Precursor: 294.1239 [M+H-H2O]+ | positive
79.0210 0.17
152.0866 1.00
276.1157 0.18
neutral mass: 311.1270
formula: C17H17N3O3
instrument: Orbitrap ID-X
collision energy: NCE 20%
